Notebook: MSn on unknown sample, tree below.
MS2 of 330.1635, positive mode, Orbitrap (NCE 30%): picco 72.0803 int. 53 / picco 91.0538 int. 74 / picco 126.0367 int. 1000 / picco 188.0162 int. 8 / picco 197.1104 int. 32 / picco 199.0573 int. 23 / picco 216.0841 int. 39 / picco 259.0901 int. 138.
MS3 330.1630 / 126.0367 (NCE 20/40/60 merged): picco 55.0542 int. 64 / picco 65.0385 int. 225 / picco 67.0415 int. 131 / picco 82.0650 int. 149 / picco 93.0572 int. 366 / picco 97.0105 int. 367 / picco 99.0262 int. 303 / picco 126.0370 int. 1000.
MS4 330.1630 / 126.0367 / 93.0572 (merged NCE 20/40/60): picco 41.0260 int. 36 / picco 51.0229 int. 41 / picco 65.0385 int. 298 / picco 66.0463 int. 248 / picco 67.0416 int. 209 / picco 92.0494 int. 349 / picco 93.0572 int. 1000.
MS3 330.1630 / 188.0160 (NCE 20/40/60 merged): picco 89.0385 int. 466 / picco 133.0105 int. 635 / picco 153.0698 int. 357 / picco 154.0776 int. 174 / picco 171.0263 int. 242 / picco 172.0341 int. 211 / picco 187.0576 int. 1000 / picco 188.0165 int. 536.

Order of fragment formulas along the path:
C18H24N3OS+, minus C12H16N2O gives C6H8NS+, minus HS gives C6H7N+
Selected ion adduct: [M+H]+
Give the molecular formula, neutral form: C18H23N3OS
SMILES: O=C(NCc1ccccc1)NCC(c1ccsc1)N1CCCC1
